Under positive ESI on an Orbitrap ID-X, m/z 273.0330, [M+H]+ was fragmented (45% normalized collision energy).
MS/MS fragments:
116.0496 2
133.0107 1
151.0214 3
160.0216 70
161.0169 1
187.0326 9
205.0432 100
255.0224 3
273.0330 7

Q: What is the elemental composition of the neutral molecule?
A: C13H8N2O3S
Q: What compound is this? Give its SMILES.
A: O=C(O)c1cnc2scc(-c3ccccc3)n2c1=O
